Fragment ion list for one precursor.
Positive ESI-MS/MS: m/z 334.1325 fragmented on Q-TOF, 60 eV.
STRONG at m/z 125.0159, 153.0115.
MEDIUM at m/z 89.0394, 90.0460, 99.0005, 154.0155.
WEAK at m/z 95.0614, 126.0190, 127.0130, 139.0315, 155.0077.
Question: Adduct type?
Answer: [M+H]+
Question: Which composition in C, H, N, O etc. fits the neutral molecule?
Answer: C17H20ClN3O2
Question: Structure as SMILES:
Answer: Cc1ccc(C(=O)N2CC(CO)C(c3cnn(C)c3)C2)c(Cl)c1
